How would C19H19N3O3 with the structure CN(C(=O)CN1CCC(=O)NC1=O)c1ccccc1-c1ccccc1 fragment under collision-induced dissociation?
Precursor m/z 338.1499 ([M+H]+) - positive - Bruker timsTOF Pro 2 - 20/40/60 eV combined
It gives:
strong (>30%): 184.113 127.051 169.089 155.046 84.045
medium (5-30%): 168.082
CCS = 176.2
